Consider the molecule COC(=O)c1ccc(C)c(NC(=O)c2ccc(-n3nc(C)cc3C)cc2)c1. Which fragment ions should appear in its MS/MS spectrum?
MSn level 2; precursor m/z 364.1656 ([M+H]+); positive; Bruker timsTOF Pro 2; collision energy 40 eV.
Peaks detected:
Mass = 364.1648; 332.1395; 304.1443; 199.0873; 197.0715; 173.1071; 171.0920; 158.0604; 130.0656
Height = 25; 260; 48; 999; 31; 21; 63; 33; 23
Ion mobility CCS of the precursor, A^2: 182.6
